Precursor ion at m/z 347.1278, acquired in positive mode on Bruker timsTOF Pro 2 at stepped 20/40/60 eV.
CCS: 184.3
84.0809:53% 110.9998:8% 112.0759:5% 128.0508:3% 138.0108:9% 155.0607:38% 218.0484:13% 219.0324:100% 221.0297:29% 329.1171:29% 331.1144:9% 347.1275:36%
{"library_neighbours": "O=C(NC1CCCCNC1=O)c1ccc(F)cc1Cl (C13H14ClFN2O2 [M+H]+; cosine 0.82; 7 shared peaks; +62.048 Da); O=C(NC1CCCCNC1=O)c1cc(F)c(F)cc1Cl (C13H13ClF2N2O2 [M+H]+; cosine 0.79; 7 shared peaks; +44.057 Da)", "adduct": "[M+H]+", "formula": "C17H19ClN4O2", "precursor_ion": "C17H20ClN4O2+", "fragments": "219.0324 C11H8ClN2O+; 155.0607 C10H7N2+; 84.0809 C5H10N+", "groups": "amide; lactam; benzene ring; pyrazole; aryl chloride", "smiles": "C1CCNC(=O)C(NC(=O)c2nn(-c3ccccc3Cl)cc2C)C1", "name": "1-(2-chlorophenyl)-4-methyl-N-(2-oxoazepan-3-yl)-1H-pyrazole-3-carboxamide"}
